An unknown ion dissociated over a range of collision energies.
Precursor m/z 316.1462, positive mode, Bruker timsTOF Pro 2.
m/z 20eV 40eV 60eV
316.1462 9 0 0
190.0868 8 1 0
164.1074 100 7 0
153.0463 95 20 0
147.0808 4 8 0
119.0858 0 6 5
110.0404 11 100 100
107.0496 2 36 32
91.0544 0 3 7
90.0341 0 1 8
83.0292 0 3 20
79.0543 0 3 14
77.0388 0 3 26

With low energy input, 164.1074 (C10H14NO+) is the prominent product ion; with high energy input, 110.0404 (C6H5FN+) is.
Adduct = [M+H]+
Fragments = 164.1074 C10H14NO+, 153.0463 C7H6FN2O+, 110.0404 C6H5FN+, 107.0496 C7H7O+, 79.0543 C6H7+, 77.0388 C6H5+
Formula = C17H18FN3O2
Smiles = CC1CN(C(=O)NCc2ccc(F)cn2)Cc2ccccc2O1
